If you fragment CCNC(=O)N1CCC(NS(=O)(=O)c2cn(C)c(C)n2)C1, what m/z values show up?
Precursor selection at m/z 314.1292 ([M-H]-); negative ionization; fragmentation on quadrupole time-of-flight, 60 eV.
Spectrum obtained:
strong (>30%): 174.034 159.022 95.061
medium (5-30%): 77.965 78.973 96.032 122.072 200.052
weak (<5%): 81.045 243.091 145.008 83.062 241.086 144.001 63.962 122.076
Collision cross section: 180.6
